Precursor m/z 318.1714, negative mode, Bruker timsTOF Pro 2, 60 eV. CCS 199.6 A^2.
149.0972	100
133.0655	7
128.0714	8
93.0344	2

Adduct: [M-H]-
Formula: C18H25NO4
Fragments: 149.0972 C10H13O-, 133.0655 C9H9O-, 128.0714 C6H10NO2-
Smiles: CC(C)(C)c1ccccc1OCC(=O)N1CCC(C(=O)O)CC1
